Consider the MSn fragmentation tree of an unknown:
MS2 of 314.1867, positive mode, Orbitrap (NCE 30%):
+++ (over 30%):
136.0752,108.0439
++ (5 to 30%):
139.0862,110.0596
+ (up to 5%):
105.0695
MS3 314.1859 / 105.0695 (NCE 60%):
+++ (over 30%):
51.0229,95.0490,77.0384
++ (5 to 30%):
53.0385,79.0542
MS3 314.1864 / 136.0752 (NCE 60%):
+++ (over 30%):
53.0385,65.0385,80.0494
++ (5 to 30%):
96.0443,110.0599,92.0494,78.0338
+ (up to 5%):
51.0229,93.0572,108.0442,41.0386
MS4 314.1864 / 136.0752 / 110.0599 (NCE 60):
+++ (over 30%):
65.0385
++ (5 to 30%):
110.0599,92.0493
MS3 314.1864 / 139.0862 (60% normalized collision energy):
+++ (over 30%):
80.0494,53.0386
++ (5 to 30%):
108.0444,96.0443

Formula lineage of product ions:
C18H24N3O2+, minus C10H15N3O2 gives C8H9+
C18H24N3O2+, minus C10H14N2O gives C8H10NO+, minus C2H2 gives C6H8NO+
C18H24N3O2+, minus C11H13NO gives C7H11N2O+
adduct: [M+H]+
formula: C18H23N3O2
smiles: CCOc1ncccc1CN(C)C(=O)NCCc1ccccc1
name: 3-[(2-ETHOXYPYRIDIN-3-YL)METHYL]-3-METHYL-1-(2-PHENYLETHYL)UREA
